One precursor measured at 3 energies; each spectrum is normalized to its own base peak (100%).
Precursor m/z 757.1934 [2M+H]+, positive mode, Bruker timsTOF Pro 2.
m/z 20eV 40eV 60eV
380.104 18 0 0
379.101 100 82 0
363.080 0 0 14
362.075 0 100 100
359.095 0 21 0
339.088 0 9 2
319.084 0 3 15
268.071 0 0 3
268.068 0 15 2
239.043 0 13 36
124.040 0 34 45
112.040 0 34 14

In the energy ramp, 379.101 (C17H14F3N4O3+) starts as the base peak and 362.075 (C17H11F3N3O3+) ends as it.
Assigned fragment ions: 379.101 C17H14F3N4O3+, 362.075 C17H11F3N3O3+, 359.095 C17H13F2N4O3+, 268.068 C15H8F2N3+, 124.040 C6H6NO2+
What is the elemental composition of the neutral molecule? C17H13F3N4O3
Suggested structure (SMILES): NC(=O)c1ccc(CNC(=O)c2cccc(-n3ccc(C(F)(F)F)n3)c2)o1
